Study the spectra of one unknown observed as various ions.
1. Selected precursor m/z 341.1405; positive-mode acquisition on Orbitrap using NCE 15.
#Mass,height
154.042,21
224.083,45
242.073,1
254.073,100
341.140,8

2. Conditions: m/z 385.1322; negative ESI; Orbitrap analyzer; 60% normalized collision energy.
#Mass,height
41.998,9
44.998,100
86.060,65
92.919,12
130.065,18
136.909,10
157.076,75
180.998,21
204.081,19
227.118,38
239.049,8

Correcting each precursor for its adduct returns 340.1332 from 341.1405 as [M+H]+, 340.1340 from 385.1322 as [M+HCOO]-.
formula	C20H21ClN2O
fragments	from the [M+HCOO]- precursor, 227.118 C14H15N2O-; 86.060 C4H8NO-; 41.998 CNO-
class	Organoheterocyclic compounds > Indoles and derivatives > Indoles
smiles	CC(C)C(=O)NCC(c1ccccc1Cl)c1c[nH]c2ccccc12
